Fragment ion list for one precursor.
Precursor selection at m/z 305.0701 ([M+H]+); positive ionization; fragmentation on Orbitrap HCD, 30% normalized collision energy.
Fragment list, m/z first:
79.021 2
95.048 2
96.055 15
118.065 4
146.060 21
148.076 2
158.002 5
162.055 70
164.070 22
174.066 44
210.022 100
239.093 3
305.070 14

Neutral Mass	304.0630
Precursor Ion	C13H13N4O3S+
Fragments	210.022 C9H8NO3S+, 158.002 C4H4N3O2S+, 146.060 C9H8NO+, 118.065 C8H8N+, 96.055 C4H6N3+
Formula	C13H12N4O3S
Rdbe	10
Groups	lactam; aniline nitrogen; sulfonamide; benzene ring
Smiles	O=C1CCc2cc(S(=O)(=O)Nc3cccnn3)ccc2N1
